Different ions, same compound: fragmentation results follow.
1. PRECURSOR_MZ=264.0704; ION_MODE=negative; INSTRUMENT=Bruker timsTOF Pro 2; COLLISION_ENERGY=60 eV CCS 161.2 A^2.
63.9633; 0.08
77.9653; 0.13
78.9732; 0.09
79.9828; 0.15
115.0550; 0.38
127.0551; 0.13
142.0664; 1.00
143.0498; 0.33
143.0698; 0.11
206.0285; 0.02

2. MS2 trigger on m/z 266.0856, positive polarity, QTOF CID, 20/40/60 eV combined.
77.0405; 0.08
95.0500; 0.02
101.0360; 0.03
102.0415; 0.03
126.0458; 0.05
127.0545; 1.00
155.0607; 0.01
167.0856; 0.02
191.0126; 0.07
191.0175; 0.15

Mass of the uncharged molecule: 265.0777 from 264.0704 as [M-H]-, 265.0783 from 266.0856 as [M+H]+.
{"formula": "C13H15NO3S", "fragments": "from the [M-H]- precursor, 127.0551 C10H7-, 79.9828 H2NO2S-, 78.9732 HNO2S-, 77.9653 NO2S-, 63.9633 O2S-", "smiles": "CC(O)CNS(=O)(=O)c1ccc2ccccc2c1"}
